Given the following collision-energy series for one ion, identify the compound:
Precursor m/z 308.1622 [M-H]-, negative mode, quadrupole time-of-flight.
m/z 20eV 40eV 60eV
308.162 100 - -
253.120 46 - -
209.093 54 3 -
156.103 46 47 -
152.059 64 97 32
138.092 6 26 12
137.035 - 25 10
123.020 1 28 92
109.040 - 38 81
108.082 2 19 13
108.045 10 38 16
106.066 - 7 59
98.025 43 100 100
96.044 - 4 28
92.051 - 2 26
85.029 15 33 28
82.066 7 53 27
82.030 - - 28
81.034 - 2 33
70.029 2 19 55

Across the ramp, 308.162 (C15H22N3O4-) is the base peak at the low end and 98.025 (C4H4NO2-) at the high end.
Formula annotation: C15H23N3O4. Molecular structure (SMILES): CCc1noc(C)c1NC(=O)N1CC(C)OC2(CCOC2)C1.
